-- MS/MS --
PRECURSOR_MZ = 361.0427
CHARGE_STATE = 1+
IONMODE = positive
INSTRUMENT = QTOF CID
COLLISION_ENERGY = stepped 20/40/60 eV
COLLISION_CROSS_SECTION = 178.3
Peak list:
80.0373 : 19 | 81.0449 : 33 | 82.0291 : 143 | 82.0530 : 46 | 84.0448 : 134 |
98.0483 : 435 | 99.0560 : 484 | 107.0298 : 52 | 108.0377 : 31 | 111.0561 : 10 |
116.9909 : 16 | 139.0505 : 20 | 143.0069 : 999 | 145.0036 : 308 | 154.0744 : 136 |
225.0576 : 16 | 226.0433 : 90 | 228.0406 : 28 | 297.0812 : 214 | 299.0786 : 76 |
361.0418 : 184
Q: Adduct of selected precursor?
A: [M+H]+
Q: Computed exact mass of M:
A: 360.0347
Q: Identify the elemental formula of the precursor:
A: C14H15ClFN2O4S+
Q: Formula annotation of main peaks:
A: 108.0377 C7H5F+; 107.0298 C7H4F+; 99.0560 C4H7N2O+; 98.0483 C4H6N2O+; 84.0448 C4H6NO+; 82.0530 C4H6N2+; 82.0291 C4H4NO+; 81.0449 C4H5N2+
Q: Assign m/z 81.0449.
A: C4H5N2+
Q: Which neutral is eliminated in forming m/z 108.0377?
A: C7H10ClN2O4S
Q: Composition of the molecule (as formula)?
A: C14H14ClFN2O4S
Q: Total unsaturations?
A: 8
Q: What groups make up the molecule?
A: amide, sulfone, benzene ring, aryl fluoride, aryl chloride
Q: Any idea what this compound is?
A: 2-[(2-chloro-6-fluorophenyl)methanesulfonyl]-N-(3-methyl-1,2-oxazol-5-yl)propanamide
Q: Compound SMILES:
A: Cc1cc(NC(=O)C(C)S(=O)(=O)Cc2c(F)cccc2Cl)on1
